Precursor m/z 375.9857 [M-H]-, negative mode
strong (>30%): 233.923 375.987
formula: C13H16BrNO5S
rdbe: 6
smiles: O=C(O)C1(CNS(=O)(=O)c2ccc(Br)cc2)CCOCC1
name: 4-[(4-bromobenzenesulfonamido)methyl]oxane-4-carboxylic acid
instrument: Bruker timsTOF Pro 2
collision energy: 20 eV
ccs: 173.7
